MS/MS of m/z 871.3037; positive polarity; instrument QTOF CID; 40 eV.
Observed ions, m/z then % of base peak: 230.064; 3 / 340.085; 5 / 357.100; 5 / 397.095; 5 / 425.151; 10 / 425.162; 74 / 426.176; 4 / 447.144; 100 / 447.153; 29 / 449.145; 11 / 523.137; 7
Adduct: [2M+Na]+
Neutral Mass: 424.1569
Formula: C22H24N4O3S
